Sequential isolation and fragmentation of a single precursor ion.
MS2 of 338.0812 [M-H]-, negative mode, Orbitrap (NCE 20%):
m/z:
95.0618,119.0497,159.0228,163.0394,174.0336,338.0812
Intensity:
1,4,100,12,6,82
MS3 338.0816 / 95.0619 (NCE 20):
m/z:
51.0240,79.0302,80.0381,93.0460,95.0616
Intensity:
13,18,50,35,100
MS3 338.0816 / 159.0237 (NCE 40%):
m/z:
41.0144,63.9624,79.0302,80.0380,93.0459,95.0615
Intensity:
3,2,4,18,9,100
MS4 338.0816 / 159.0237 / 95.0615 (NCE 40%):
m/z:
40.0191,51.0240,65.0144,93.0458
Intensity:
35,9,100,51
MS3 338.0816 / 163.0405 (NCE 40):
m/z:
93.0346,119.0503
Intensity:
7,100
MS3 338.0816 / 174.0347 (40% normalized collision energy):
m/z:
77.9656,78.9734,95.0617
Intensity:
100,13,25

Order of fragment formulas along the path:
C14H16N3O5S-, minus C9H9NO5S gives C5H7N2-
C14H16N3O5S-, minus C9H9NO3 gives C5H7N2O2S-, minus O2S gives C5H7N2-
C14H16N3O5S-, minus C5H9N3O2S gives C9H7O3-
Question: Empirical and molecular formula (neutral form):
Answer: C14H17N3O5S
Question: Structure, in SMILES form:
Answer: Cc1c(S(=O)(=O)NC(Cc2ccc(O)cc2)C(=O)O)cnn1C
